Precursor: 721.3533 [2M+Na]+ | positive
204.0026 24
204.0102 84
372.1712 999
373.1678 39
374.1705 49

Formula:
C18H27N3O2S
Ion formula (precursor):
C36H54N6NaO4S2+
Proposed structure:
O=C(NCCC(=O)N1CCCN(CC2CCC2)CC1)c1cccs1
Which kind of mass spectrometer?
Bruker timsTOF Pro 2
Which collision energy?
60 eV
Collision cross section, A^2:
268.1
